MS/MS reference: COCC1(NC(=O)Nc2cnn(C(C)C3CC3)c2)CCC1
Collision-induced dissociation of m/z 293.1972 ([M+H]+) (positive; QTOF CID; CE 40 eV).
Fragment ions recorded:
65.039 6 C5H5+
67.055 53 C5H7+
69.071 19 C5H9+
82.041 4 C3H4N3+
84.056 14 C3H6N3+
84.082 59 C5H10N+
96.056 3
99.081 51 C6H11O+
110.035 100 C4H4N3O+
116.108 12 C6H14NO+
122.036 6
127.062 25 C4H7N4O+
178.098 5 C9H12N3O+
